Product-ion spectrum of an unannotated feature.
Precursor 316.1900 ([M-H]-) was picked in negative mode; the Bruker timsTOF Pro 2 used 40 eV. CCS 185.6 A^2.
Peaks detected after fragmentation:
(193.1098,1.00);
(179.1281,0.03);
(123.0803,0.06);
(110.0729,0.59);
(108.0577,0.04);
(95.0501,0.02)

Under [M-H]-, neutral M equals 316.1900 + 1.0073 = 317.1973 Da.
16 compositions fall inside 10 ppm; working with C15H23N7O (+2.7 ppm; RDBE 8).
Annotated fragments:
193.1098 C9H13N4O-, loss of C6H9N3
110.0729 C5H8N3-, loss of C10H14N4O
108.0577 C5H6N3-, loss of C10H16N4O
Annotated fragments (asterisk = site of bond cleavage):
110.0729 *Nc1cc(C)nn1C
108.0577 *Nc1cc(C)nn1C
So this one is N-(1,3-dimethyl-1H-pyrazol-5-yl)-2-[3-(propan-2-yl)-5H,6H,7H,8H-[1,2,4]triazolo[4,3-a]pyrazin-7-yl]acetamide, C15H23N7O, with SMILES Cc1cc(NC(=O)CN2CCn3c(nnc3C(C)C)C2)n(C)n1.
Alternative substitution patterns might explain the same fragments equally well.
